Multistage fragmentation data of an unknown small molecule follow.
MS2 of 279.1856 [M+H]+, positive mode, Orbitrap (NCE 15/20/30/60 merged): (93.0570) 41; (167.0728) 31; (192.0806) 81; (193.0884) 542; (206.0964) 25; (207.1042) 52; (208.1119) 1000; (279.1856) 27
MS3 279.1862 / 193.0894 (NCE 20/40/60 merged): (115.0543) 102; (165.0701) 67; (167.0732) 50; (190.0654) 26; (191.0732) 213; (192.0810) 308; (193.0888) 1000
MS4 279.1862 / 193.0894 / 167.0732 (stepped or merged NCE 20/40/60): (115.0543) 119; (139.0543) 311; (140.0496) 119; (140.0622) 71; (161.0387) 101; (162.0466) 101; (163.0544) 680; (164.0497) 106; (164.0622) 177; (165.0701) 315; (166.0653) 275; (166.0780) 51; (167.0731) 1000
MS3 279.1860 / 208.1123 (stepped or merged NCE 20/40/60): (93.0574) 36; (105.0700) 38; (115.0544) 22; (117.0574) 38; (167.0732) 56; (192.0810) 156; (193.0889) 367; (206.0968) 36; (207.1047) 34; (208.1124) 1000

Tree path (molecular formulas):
C19H23N2+, minus C5H12N gives C14H11N+, minus C2H2 gives C12H9N+
C19H23N2+, minus C4H9N gives C15H14N+
Question: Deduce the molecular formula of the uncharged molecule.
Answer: C19H22N2
Question: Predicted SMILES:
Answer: Cc1ccc(C(=CCN2CCCC2)c2ccccn2)cc1
Question: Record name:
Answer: triprolidine
